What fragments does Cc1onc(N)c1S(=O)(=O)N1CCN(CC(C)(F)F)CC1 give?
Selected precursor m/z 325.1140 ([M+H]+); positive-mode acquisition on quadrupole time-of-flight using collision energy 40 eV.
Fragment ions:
99.0927 91
102.0722 100
120.0633 10
122.0785 78
144.1065 40
161.0026 5
161.0893 11
163.1052 23
